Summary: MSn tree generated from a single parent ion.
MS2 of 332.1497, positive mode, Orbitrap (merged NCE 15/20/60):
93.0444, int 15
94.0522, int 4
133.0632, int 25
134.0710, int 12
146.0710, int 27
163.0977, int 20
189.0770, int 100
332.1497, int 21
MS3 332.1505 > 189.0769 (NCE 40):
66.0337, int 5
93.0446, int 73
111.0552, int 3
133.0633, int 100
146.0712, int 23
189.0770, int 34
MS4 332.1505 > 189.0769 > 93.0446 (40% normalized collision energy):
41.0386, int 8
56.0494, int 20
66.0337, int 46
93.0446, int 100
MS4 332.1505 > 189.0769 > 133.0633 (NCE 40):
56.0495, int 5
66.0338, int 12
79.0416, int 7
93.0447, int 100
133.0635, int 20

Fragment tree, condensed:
C19H18N5O+ -(C10H9N)-> C9H9N4O+ -(C2H2NO)-> C7H7N3+
{"adduct": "[M+H]+", "formula": "C19H17N5O", "smiles": "O=C(NCCc1nnc2ccccn12)Nc1cccc2ccccc12", "name": "1-naphthalen-1-yl-3-[2-([1,2,4]triazolo[4,3-a]pyridin-3-yl)ethyl]urea"}
